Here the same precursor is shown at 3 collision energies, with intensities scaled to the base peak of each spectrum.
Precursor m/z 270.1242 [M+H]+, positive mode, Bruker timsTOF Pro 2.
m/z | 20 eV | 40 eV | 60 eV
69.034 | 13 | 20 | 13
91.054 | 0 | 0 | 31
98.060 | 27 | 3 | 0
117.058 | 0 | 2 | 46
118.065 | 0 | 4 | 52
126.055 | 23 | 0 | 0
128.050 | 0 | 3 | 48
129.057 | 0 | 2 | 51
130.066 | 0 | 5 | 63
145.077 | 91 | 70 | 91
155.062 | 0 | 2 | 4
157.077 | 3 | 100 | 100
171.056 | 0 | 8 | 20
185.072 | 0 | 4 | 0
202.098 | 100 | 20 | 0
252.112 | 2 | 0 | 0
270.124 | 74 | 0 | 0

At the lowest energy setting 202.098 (C11H12N3O+) is the base peak; at the highest, 157.077 (C10H9N2+) is.
1. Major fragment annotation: 202.098 C11H12N3O+; 171.056 C10H7N2O+; 157.077 C10H9N2+; 145.077 C9H9N2+; 130.066 C9H8N+; 129.057 C9H7N+; 128.050 C9H6N+; 126.055 C6H8NO2+
2. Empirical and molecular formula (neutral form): C15H15N3O2
3. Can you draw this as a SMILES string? N(C(=O)CNC(=O)C1CC1)c1cnc2ccccc2c1
